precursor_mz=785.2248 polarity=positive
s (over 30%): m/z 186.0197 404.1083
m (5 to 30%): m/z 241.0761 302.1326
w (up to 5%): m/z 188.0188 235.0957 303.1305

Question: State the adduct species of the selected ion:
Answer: [2M+Na]+
Question: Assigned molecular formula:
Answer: C17H23N3O3S2
Question: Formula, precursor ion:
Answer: C34H46N6NaO6S4+
Question: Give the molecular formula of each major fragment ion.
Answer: 186.0197 C5H9NNaO3S+
Question: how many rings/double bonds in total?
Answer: 8
Question: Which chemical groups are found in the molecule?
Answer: sulfone; urea; benzene ring; piperidine; thiazole
Question: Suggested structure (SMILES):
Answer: C(C(C)NC(=O)N1CCC(c2nc3ccccc3s2)CC1)S(C)(=O)=O
Question: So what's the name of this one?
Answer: 4-(1,3-benzothiazol-2-yl)-N-(1-methanesulfonylpropan-2-yl)piperidine-1-carboxamide
Question: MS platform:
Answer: Bruker timsTOF Pro 2
Question: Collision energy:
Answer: 60 eV
Question: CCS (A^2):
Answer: 268.3
